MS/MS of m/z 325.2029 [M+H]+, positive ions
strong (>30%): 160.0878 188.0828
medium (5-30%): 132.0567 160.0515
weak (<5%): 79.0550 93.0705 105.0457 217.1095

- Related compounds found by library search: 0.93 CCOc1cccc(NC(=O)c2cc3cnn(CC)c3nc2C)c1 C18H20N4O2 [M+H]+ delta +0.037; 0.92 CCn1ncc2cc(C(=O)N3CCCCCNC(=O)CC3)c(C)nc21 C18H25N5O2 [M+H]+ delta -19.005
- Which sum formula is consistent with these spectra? C19H24N4O
- Formula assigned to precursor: C19H25N4O+
- Structure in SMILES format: CCn1ncc2cc(C(=O)N3CC4(CCC4)C3C3CC3)c(C)nc21
- Chemical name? 1-cyclopropyl-2-{1-ethyl-6-methyl-1H-pyrazolo[3,4-b]pyridine-5-carbonyl}-2-azaspiro[3.3]heptane
- Instrument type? Bruker timsTOF Pro 2
- Which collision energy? 40 eV
- CCS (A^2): 184.1
